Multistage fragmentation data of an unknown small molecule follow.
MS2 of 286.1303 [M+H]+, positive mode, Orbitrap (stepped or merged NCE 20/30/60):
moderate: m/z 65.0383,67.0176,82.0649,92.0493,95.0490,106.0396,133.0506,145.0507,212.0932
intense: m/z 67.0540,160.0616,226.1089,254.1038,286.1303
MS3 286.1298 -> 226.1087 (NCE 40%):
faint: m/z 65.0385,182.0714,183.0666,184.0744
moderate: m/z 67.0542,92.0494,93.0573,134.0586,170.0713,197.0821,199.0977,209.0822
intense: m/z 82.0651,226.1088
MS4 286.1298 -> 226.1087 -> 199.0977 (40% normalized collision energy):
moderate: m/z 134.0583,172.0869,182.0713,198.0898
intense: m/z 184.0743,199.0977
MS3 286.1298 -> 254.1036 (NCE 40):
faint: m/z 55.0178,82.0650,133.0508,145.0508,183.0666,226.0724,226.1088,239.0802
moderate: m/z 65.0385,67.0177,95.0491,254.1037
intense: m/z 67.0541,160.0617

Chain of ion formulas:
C14H16N5O2+ -(C2H4O2)-> C12H12N5+ -(CHN)-> C11H11N4+
C14H16N5O2+ -(CH4O)-> C13H12N5O+
Anyone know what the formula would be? C14H15N5O2
Elucidated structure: c1(-c2cccn3ncnc23)noc(CC2(COC)CC2)n1
